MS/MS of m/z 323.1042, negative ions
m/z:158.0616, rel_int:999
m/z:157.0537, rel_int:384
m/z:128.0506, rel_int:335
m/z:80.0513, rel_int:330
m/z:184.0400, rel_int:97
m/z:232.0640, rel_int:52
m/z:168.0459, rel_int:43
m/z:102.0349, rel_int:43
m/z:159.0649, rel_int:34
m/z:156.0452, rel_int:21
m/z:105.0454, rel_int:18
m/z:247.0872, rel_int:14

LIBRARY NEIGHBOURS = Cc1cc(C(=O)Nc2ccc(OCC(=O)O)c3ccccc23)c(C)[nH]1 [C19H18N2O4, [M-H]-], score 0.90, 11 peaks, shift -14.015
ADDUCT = [M-H]-
FORMULA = C18H16N2O4
FRAGMENTS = 158.0616 C10H8NO-, 157.0537 C10H7NO-, 128.0506 C9H6N-
SMILES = Cc1c[nH]cc1C(=O)Nc1ccc(OCC(=O)O)c2ccccc12
INSTRUMENT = Bruker timsTOF Pro 2
COLLISION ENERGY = 60 eV
CCS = 171.5
